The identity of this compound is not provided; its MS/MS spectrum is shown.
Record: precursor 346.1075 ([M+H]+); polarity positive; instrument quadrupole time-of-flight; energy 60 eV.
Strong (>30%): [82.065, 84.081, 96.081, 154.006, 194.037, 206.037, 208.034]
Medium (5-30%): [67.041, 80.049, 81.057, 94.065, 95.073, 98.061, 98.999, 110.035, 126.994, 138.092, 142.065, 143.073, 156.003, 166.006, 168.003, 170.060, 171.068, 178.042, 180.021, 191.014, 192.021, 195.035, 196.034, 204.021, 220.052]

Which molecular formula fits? C16H16ClN5O2
Candidate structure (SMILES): C1(c2nc3cc(Cl)ccc3o2)CCN(C(=O)Cn2cncn2)CC1
Compound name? 1-[4-(5-chloro-1,3-benzoxazol-2-yl)piperidin-1-yl]-2-(1H-1,2,4-triazol-1-yl)ethan-1-one
